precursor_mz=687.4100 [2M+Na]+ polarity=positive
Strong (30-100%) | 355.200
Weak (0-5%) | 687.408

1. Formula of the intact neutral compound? C19H28N2O3
2. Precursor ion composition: C38H56N4NaO6+
3. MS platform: Bruker timsTOF Pro 2
4. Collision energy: stepped 20/40/60 eV
5. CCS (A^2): 279.1
